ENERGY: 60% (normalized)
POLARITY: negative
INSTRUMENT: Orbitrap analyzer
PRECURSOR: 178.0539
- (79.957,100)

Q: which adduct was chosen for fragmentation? [M-H]-. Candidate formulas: C6H13NO3S (-2.4 ppm), C7H6FN5 (+2.5 ppm), C4H7F2N5O (-3.9 ppm). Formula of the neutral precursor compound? C6H13NO3S. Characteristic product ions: 79.957 = SO3 radical anion. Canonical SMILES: O=S(=O)(O)NC1CCCCC1. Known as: Cyclamic acid.
